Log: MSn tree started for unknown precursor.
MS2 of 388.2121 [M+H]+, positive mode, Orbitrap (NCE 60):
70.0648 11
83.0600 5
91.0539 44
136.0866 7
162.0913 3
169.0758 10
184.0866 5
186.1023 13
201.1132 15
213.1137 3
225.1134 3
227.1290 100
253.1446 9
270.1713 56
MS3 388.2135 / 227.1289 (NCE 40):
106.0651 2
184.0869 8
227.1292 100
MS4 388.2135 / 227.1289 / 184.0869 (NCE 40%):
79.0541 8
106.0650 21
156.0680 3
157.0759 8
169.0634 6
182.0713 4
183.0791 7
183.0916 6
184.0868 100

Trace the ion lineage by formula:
C23H26N5O+, minus C10H11NO gives C13H15N4+, minus C2H5N gives C11H10N3+
What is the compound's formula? C23H25N5O. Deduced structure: Cc1ccc(Nc2ccc(N3CCN(C(=O)Cc4ccccc4)CC3)nn2)cc1.
